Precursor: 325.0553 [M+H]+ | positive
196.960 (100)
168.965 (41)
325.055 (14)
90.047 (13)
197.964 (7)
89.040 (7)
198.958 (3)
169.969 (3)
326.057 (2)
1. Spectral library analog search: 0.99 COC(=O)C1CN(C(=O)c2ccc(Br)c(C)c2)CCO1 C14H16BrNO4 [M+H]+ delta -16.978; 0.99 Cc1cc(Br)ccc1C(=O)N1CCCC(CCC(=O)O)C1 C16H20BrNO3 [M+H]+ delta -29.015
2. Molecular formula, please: C14H17BrN2O2
3. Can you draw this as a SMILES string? C1(C)CN(C(=O)c2ccc(Br)cc2C)CC1C(N)=O
4. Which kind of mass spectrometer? Bruker timsTOF Pro 2
5. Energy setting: stepped 20/40/60 eV
6. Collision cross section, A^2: 166.2
